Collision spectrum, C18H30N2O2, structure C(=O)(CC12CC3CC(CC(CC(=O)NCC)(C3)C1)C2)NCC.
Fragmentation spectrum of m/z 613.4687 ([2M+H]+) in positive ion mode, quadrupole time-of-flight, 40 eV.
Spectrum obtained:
220.170 28, 234.188 3, 262.182 65, 307.239 100
